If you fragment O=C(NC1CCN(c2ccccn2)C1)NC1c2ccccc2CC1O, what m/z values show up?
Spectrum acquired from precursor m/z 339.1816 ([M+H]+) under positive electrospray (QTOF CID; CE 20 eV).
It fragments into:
190.0983 999
164.1191 316
339.1818 271
207.1246 70
133.0657 51
